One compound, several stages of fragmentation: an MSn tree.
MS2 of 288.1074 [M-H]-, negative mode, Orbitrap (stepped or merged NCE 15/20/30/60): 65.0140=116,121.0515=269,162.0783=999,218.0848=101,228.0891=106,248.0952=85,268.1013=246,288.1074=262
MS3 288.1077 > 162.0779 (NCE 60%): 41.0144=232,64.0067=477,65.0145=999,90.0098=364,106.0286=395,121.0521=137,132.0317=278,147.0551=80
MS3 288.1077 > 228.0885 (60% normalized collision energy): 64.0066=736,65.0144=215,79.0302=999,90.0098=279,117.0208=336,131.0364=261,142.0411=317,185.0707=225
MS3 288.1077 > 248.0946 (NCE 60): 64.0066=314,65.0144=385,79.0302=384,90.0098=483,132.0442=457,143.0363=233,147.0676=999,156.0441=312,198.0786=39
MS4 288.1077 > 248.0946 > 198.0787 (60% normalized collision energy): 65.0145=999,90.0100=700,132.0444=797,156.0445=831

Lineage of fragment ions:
C11H13F3N5O- -(C4H5F3O)-> C7H8N5-
C11H13F3N5O- -(F3H3)-> C11H10N5O-
C11H13F3N5O- -(F2H2)-> C11H11FN5O-
Molecular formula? C11H14F3N5O
Structure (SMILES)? Cc1nc(NC(CO)CC(F)(F)F)c2cnn(C)c2n1
